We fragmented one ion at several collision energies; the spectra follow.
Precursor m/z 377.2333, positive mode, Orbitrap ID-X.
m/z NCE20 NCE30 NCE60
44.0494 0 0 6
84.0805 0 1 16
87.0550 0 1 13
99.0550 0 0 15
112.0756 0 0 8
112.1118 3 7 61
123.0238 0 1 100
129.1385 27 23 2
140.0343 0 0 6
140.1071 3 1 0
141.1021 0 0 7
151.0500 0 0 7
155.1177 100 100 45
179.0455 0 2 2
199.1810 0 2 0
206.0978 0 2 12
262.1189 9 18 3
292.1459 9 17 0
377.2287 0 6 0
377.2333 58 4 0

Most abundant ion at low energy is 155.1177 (C8H15N2O+); at high energy it is 123.0238 (C7H4FO+).
- Which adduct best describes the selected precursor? [M+H]+
- Propose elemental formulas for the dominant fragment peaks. 292.1459 C15H19FN3O2+; 206.0978 C12H13FNO+; 155.1177 C8H15N2O+; 129.1385 C7H17N2+; 123.0238 C7H4FO+; 112.1118 C7H14N+; 99.0550 C4H7N2O+; 87.0550 C3H7N2O+
- Elemental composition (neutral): C20H29FN4O2
- Canonical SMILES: c1cccc(F)c1C(=O)N1CCC(NC(=O)NCCN2CCCCC2)CC1
